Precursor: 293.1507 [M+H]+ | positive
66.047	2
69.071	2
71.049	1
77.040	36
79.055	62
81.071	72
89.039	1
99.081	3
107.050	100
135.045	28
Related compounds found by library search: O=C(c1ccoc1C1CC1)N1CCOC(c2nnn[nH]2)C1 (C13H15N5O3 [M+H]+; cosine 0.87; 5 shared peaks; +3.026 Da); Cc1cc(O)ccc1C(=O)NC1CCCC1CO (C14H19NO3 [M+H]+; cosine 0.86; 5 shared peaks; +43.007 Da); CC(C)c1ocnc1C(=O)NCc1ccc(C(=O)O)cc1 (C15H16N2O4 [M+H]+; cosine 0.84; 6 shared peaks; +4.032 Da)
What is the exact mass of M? 292.1423
Formula: C15H20N2O4
Top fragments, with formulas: 135.045 C8H7O2+, 107.050 C7H7O+, 81.071 C6H9+, 79.055 C6H7+, 77.040 C6H5+
Which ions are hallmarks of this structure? 77.040 = phenyl
2D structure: O=C(NCc1ccc(C(=O)O)cc1)NC1CCCOCC1
Which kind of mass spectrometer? Bruker timsTOF Pro 2
Collision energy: 60 eV
Collision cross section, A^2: 170.7
